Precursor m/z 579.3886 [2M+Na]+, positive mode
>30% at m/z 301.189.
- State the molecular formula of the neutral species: C16H26N2O2
- Write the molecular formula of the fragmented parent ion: C32H52N4NaO4+
- Main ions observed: 301.189 C16H26N2NaO2+
- MS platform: Bruker timsTOF Pro 2
- CE: 20/40/60 eV combined
- Collision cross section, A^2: 260.5
